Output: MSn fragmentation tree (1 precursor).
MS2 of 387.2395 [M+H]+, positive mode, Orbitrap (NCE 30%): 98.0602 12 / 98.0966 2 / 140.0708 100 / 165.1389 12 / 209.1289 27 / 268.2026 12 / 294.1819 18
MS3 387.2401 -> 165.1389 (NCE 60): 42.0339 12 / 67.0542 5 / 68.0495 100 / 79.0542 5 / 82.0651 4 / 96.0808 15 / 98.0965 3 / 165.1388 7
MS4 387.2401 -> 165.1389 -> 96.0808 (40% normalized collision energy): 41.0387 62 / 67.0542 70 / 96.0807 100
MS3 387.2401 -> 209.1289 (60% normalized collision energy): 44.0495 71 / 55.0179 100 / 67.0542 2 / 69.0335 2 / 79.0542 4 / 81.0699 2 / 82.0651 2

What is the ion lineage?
C21H31N4O3+ -(C11H14N2O3)-> C10H17N2+ -(C4H7N)-> C6H10N+
C21H31N4O3+ -(C10H14N2O)-> C11H17N2O2+
Question: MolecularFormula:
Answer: C21H30N4O3
Question: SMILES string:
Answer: N(C)(CC1CCN(C(=O)Nc2ccccc2)CC1)C(=O)CCN1CCCC1=O
